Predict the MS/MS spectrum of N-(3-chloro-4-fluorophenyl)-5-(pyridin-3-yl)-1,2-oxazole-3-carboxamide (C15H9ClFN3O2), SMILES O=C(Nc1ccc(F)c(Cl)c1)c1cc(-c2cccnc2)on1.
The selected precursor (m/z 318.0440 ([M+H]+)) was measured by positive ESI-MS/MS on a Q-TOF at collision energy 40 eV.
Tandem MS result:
| m/z | rel. int. | ion |
|---|---|---|
| 147.056 | 100 | C8H7N2O+ |
| 129.045 | 18 | C8H5N2+ |
| 119.060 | 10 | C7H7N2+ |
| 106.029 | 7 |  |
| 105.045 | 8 |  |
| 104.049 | 4 |  |
| 102.034 | 4 |  |
| 92.049 | 8 | C6H6N+ |
| 80.049 | 9 | C5H6N+ |
| 79.042 | 27 | C5H5N+ |
| 78.034 | 4 | C5H4N+ |
